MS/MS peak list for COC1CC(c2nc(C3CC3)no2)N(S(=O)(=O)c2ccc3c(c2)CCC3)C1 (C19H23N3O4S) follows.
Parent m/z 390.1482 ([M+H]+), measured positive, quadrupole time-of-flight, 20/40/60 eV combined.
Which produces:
280.102=100 C14H18NO3S+; 117.071=52 C9H9+
181.033=22 C9H9O2S+; 115.055=18 C9H7+
390.149=9 C19H24N3O4S+; 91.055=6 C7H7+
145.077=6 C9H9N2+; 135.081=2
CCS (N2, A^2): 189.1
